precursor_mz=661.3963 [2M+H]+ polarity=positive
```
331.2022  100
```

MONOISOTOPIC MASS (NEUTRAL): 330.1943. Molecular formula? C19H26N2O3. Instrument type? Bruker timsTOF Pro 2. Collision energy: 20 eV. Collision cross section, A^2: 267.7.
